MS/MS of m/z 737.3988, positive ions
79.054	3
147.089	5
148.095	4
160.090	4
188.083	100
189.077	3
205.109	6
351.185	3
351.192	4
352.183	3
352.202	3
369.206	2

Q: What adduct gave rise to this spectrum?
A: [2M+H]+
Q: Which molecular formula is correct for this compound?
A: C19H24N6O2
Q: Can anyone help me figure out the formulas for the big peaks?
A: 351.192 C19H23N6O+; 205.109 C10H13N4O+; 188.083 C10H10N3O+
Q: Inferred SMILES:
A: CN(C)c1nc2cc(C(=O)NC3CC(Cn4cccn4)CC3O)ccc2[nH]1
Q: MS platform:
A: Bruker timsTOF Pro 2
Q: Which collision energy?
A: 60 eV
Q: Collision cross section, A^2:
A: 268.0
